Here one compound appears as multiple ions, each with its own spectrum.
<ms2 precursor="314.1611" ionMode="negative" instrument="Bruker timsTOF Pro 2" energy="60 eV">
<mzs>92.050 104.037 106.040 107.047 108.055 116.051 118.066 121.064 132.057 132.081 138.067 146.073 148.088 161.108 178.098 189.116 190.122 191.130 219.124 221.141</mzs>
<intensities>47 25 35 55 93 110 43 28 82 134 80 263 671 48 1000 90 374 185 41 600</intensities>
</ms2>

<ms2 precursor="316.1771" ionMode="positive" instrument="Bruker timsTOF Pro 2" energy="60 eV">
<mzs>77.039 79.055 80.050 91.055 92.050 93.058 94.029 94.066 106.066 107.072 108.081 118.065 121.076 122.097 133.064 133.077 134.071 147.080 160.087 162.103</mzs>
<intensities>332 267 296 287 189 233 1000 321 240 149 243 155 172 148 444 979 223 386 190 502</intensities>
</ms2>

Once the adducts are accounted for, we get 315.1684 from 314.1611 as [M-H]-, 315.1698 from 316.1771 as [M+H]+.
Formula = C16H21N5O2
Fragments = from the [M-H]- precursor, 221.141 C11H17N4O-, 191.130 C10H15N4-, 178.098 C9H12N3O-, 148.088 C8H10N3-, 146.073 C8H8N3-
Name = 5-[(3R,4R)-4-cyclopropyl-1-(1H-pyrrole-2-carbonyl)pyrrolidin-3-yl]-3-(methoxymethyl)-1H-1,2,4-triazole
Smiles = COCc1n[nH]c(C2CN(C(=O)c3ccc[nH]3)CC2C2CC2)n1
